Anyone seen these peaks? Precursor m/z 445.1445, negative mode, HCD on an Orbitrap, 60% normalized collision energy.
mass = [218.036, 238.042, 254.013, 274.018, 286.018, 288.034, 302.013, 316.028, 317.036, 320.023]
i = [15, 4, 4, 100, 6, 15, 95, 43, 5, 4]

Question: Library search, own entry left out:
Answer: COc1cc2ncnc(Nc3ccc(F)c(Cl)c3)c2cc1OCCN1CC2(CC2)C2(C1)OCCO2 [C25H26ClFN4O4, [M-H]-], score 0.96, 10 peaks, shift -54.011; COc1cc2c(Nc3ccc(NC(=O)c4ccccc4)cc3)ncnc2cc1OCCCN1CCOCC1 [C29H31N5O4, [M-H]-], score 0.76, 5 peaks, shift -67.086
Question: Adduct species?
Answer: [M-H]-
Question: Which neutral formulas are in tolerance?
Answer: C17H29F2O9P (+0.1 ppm), C22H24ClFN4O3 (-0.7 ppm), C17H33Cl2FN4S2 (+2.2 ppm), C14H29F2N6O2PS2 (+4.2 ppm), C12H25ClF2N10O2S (-4.8 ppm); 127 CHNOPSFCl formulas within 5 ppm
Question: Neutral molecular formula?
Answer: C22H24ClFN4O3
Question: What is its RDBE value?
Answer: 12
Question: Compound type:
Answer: Benzodiazines
Question: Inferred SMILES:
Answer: Clc1cc(Nc2ncnc3cc(OC)c(OCCCN4CCOCC4)cc23)ccc1F
Question: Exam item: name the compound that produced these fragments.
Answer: Gefitinib
